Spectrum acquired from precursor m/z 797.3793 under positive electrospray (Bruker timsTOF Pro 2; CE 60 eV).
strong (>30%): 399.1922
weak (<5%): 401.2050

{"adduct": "[2M+H]+", "neutral_mass": "398.1855", "formula": "C23H22N6O", "fragments": "399.1922 C23H23N6O+", "rdbe": "16"}
